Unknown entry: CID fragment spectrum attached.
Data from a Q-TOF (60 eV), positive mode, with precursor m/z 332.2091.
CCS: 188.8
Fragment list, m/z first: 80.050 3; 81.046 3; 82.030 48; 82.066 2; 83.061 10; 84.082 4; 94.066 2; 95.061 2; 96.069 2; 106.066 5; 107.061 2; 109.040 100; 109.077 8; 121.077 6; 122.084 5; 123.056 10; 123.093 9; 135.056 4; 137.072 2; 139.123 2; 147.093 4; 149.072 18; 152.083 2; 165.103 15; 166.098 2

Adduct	[M+H]+
Neutral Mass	331.2008
Precursor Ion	C17H26N5O2+
Fragments	165.103 C9H13N2O+; 149.072 C8H9N2O+; 123.056 C6H7N2O+; 109.040 C5H5N2O+; 83.061 C4H7N2+
Formula	C17H25N5O2
Rdbe	8
Groups	amide, pyrazole
Smiles	Cc1nc(C2(NC(=O)c3cn(C)nc3C(C)(C)C)CCCC2)no1
Name	3-tert-butyl-1-methyl-N-[1-(5-methyl-1,2,4-oxadiazol-3-yl)cyclopentyl]-1H-pyrazole-4-carboxamide
